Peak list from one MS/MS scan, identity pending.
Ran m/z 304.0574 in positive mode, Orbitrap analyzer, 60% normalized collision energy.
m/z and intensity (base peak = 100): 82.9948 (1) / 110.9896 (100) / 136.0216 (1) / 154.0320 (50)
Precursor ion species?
[M+H]+
Which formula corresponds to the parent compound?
C14H13N3OS2
Identify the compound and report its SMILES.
O=C(NCCn1ccc(-c2ccsc2)n1)c1ccsc1
